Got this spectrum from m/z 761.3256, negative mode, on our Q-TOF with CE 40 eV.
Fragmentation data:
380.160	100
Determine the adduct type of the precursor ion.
[2M-H]-
What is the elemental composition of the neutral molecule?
C19H22F3N3O2
